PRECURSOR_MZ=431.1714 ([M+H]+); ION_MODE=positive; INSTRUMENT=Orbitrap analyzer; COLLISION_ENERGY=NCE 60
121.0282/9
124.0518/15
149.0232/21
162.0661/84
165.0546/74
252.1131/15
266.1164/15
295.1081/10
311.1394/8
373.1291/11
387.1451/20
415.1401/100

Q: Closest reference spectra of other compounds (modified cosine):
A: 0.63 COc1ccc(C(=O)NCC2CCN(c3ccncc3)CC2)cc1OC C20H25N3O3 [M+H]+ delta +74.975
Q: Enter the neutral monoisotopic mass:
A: 430.1641
Q: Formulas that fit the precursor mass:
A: C24H22N4O4 (0.0 ppm), C20H27FO9 (+0.5 ppm), C18H36Cl2N2OS2 (-1.1 ppm), C13H25ClF2N8O4 (-3.3 ppm), C15H21F3N10S (+4.1 ppm); 95 CHNOPSFCl formulas within 5 ppm
Q: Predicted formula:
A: C24H22N4O4
Q: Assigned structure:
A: COc1ccc(C(=O)Nc2ccc(-n3c(C)nc4ncccc4c3=O)cc2C)cc1OC
